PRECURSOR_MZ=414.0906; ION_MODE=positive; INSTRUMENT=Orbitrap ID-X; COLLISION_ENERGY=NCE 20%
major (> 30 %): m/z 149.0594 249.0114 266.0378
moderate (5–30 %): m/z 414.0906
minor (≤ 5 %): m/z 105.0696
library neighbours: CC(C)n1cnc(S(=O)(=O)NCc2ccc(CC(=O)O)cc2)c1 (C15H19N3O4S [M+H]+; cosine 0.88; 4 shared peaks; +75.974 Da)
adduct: [M+H]+
neutral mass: 413.0830
candidate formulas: C15H16F5N3O3S (+0.2 ppm), C22H17ClFNO4 (+0.7 ppm), C14H15F4N3O7 (-3.1 ppm), C28H12FNO2 (-4.6 ppm); 116 CHNOPSFCl formulas within 5 ppm
formula: C22H17ClFNO4
precursor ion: C22H18ClFNO4+
class: Benzoic acids and derivatives
smiles: c1(Cl)ccc(Oc2ccc(F)cc2)c(C(=O)NC(C)c2ccc(C(=O)O)cc2)c1
